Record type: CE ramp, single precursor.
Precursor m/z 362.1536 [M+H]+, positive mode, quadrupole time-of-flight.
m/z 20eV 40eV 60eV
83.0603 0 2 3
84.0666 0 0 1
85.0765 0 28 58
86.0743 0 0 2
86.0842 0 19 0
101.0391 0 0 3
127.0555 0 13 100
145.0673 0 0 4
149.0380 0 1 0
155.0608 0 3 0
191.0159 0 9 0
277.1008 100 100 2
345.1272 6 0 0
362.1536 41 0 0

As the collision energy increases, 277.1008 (C14H17N2O2S+) gives way to 127.0555 (C10H7+) as the dominant ion.
Give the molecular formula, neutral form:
C18H23N3O3S
Predicted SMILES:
O=S(=O)(c1ccc2ccccc2c1)N1CCN(C(=O)C(C)(C)N)CC1
